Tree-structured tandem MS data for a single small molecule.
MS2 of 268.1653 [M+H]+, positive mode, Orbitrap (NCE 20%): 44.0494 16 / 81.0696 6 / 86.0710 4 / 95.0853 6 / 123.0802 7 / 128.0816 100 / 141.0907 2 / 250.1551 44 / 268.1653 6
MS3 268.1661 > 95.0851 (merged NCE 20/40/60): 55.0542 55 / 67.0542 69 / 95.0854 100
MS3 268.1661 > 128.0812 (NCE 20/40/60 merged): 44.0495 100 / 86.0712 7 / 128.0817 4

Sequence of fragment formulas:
C13H22N3O3+ -(C6H11N3O3)-> C7H11+
C13H22N3O3+ -(C8H12O2)-> C5H10N3O+
Formula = C13H21N3O3
Smiles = Cc1nc(CN(C)C(=O)CC2CCCCC2O)no1
